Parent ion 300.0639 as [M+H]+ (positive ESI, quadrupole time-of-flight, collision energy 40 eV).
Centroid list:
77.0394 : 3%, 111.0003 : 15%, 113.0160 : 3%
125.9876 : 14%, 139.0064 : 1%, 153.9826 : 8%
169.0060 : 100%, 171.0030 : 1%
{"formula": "C13H14ClNO5", "groups": "carboxylic acid; amide; methoxy; benzene ring; morpholine; aryl chloride", "smiles": "COc1ccc(Cl)cc1C(=O)N1CCOC(C(=O)O)C1"}
